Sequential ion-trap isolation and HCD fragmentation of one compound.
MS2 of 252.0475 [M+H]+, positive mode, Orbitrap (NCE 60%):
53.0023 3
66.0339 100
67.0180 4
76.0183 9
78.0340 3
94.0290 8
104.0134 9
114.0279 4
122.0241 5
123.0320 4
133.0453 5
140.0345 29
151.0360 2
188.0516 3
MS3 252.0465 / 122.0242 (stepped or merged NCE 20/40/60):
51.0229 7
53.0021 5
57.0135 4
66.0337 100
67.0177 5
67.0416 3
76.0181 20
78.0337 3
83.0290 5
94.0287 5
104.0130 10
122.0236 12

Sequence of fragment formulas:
C12H8F2NO3+, minus C6H4F2O gives C6H4NO2+
1. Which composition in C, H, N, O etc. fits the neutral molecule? C12H7F2NO3
2. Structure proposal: c1(F)ccc(Oc2cc(C(=O)O)ccn2)c(F)c1
